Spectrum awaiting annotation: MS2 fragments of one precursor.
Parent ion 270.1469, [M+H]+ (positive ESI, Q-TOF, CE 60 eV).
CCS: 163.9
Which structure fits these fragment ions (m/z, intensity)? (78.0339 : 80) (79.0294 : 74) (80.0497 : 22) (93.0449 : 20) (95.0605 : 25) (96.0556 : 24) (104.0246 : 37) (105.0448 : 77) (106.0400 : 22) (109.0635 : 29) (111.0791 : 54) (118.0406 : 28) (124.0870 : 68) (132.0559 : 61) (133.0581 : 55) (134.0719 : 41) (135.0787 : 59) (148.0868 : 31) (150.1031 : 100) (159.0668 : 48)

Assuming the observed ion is [M+H]+, M is 270.1469 - 1.0073 = 269.1396 Da.
For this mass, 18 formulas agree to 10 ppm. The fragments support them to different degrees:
C10H16FN7O -1.5 ppm, 89%
C13H15N7 +2.7 ppm, 94%
C10H19N7S -9.8 ppm, 89%
Result: C13H15N7 explains the most MS/MS signal at +2.7 ppm, RDBE 10.
Formulas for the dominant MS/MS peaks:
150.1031 C8H12N3+, loss of C5H4N4
135.0787 C7H9N3+, loss of C6H7N4
132.0559 C7H6N3+, loss of C6H10N4
124.0870 C6H10N3+, loss of C7H6N4
111.0791 C5H9N3+, loss of C8H7N4
105.0448 C6H5N2+, loss of C7H11N5
79.0294 C4H3N2+, loss of C9H13N5
Q: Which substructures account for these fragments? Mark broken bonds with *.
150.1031 *C1CCc2nc(CC)nn2C1
135.0787 *Cc1nc2n(n1)CC(*)CC2
132.0559 *Cc1nc2n(n1)CC(*)CC2
79.0294 *c1nccnc1*
Identified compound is 3-({2-ethyl-5H,6H,7H,8H-[1,2,4]triazolo[1,5-a]pyridin-6-yl}amino)pyrazine-2-carbonitrile; C13H15N7; CCc1nc2n(n1)CC(Nc1nccnc1C#N)CC2
